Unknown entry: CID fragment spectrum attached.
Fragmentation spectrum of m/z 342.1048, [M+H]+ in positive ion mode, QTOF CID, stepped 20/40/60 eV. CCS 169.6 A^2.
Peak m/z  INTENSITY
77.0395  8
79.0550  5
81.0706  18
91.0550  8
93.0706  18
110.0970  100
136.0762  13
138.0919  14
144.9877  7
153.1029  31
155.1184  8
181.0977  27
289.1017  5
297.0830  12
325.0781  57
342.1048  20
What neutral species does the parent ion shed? H3N (ammonia) to 325.0781
Molecular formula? C15H20ClN3O2S
Degree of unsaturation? 7
Which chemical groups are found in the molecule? amide; urea; pyrrolidine; thiophene; aryl chloride
Annotation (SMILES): NC(=O)C12CCCC1CN(C(=O)NCCc1ccc(Cl)s1)C2
